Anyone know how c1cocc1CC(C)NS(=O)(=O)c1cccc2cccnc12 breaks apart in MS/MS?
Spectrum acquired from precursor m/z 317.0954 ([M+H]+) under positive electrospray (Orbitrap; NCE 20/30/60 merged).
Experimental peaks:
Big peaks at m/z 81.0332 [C5H5O+]; 81.0696 [C6H9+]; 109.0645 [C7H9O+]; 128.0492 [C9H6N+]; 209.0379 [C9H9N2O2S+]; 235.0536 [C11H11N2O2S+]; 317.0951 [C16H17N2O3S+].
Mid-size peaks at m/z 53.0384 [C4H5+]; 79.0539 [C6H7+]; 146.0597; 192.0112 [C9H6NO2S+]; 210.0219.
Small peaks at m/z 194.0269 [C9H8NO2S+].
